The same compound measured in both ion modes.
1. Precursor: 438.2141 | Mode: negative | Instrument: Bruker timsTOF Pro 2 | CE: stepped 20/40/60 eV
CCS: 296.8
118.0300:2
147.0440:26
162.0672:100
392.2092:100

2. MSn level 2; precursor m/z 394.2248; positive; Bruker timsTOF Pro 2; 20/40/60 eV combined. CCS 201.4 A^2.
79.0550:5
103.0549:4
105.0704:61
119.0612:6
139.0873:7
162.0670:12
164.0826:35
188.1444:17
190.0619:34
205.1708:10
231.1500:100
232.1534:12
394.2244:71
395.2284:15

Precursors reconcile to 393.2159 from 438.2141 as [M+HCOO]-; 393.2175 from 394.2248 as [M+H]+.
1. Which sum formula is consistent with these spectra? C22H27N5O2
2. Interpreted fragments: from the [M+HCOO]- precursor, 392.2092 C22H26N5O2-, 162.0672 C8H8N3O-
3. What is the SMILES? Cn1nc(-c2ccco2)cc1NC(=O)NC1CCN(CCc2ccccc2)CC1
4. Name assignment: 3-[3-(furan-2-yl)-1-methyl-1H-pyrazol-5-yl]-1-[1-(2-phenylethyl)piperidin-4-yl]urea
